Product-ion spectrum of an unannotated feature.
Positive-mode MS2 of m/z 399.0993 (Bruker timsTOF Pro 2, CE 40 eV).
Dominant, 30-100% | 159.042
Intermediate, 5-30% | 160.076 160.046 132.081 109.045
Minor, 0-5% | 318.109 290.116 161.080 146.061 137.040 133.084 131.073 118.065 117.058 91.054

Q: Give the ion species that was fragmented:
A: [M+H]+
Q: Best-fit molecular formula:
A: C18H17F3N2O3S
Q: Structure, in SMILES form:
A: O=C1Cc2ccccc2N1CCNS(=O)(=O)Cc1ccccc1C(F)(F)F
